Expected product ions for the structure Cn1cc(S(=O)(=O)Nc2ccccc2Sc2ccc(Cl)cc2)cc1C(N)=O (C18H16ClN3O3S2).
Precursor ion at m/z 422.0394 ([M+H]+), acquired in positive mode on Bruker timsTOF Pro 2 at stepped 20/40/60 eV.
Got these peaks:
high [over 30%]: 139.051, 187.018, 235.023
mid [5 to 30%]: 78.034 [C5H4N+], 167.074, 199.046, 200.053 [C12H10NS+], 203.050, 234.015
low [up to 5%]: 123.056 [C6H7N2O+], 124.021 [C6H6NS+], 201.036, 202.046, 219.998
